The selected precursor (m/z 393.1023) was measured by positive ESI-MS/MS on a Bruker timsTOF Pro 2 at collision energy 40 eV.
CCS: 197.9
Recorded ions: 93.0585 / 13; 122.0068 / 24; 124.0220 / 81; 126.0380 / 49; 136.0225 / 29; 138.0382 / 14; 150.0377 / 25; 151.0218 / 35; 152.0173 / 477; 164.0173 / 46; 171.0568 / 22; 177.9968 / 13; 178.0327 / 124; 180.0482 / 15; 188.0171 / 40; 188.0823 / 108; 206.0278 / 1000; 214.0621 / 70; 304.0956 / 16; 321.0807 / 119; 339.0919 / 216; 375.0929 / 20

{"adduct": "[M+H]+", "formula": "C20H16N4O3S", "name": "4-oxo-N-[3-(pyrazin-2-yloxy)phenyl]-2,3,4,5-tetrahydro-1,5-benzothiazepine-7-carboxamide", "smiles": "O=C1CCSc2ccc(C(=O)Nc3cccc(Oc4cnccn4)c3)cc2N1"}
